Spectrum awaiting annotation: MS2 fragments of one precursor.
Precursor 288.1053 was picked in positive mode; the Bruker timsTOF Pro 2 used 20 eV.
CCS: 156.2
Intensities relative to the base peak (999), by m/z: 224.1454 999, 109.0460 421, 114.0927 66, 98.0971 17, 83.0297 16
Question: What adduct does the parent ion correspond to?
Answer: [M+H]+
Question: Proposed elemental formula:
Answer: C13H18FNO3S
Question: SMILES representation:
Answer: C1C(CO)CCCN1S(=O)(=O)Cc1cccc(F)c1
